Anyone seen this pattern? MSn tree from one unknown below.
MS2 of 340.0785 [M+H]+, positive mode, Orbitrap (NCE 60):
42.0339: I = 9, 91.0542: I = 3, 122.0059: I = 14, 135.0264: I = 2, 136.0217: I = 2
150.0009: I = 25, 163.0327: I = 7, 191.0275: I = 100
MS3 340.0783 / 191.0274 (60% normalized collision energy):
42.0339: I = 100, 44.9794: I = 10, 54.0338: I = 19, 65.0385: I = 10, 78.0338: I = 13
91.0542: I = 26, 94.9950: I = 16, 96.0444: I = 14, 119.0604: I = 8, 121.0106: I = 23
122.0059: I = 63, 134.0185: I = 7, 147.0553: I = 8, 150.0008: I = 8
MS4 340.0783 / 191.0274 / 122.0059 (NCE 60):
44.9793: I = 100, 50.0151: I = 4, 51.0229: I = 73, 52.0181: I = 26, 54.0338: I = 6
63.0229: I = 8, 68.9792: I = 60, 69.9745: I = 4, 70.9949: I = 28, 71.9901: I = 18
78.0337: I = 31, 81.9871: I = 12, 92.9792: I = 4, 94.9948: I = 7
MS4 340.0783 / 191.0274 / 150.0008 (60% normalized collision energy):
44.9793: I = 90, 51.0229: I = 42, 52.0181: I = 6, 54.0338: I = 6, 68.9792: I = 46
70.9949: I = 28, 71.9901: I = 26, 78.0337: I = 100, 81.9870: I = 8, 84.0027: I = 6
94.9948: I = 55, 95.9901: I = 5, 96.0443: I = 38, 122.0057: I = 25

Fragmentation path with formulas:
C14H18N3O3S2+, minus C5H11NO2S gives C9H7N2OS+, minus C2H3N gives C7H4NOS+
Question: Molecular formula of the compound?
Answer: C14H17N3O3S2
Question: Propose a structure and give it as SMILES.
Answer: Cn1cc(C(=O)N2CCC(S(C)(=O)=O)C2)c(-c2cccs2)n1
